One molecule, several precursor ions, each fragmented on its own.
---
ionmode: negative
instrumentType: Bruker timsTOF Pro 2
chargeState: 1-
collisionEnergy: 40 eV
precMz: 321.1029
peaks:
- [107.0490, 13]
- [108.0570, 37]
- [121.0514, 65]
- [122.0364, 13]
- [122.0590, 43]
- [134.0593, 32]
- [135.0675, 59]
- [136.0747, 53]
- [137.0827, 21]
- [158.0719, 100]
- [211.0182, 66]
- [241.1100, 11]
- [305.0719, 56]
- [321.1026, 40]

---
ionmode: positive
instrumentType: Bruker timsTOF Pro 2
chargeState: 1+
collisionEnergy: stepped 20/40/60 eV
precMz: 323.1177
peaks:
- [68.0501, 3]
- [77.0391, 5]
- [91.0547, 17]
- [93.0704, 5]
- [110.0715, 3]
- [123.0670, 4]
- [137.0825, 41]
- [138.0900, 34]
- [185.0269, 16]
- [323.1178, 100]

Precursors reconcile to 322.1102 from 321.1029 as [M-H]-, 322.1104 from 323.1177 as [M+H]+.
Which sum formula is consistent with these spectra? C14H18N4O3S
Annotated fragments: from the [M-H]- precursor, 305.0719 C13H13N4O3S-, 137.0827 C6H9N4-, 135.0675 C6H7N4-, 121.0514 C5H5N4-, 108.0570 C5H6N3-
Structure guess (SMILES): COc1ccc(C)cc1S(=O)(=O)Nc1nc(C2CC2)nn1C
State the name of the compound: N-(3-cyclopropyl-1-methyl-1H-1,2,4-triazol-5-yl)-2-methoxy-5-methylbenzene-1-sulfonamide
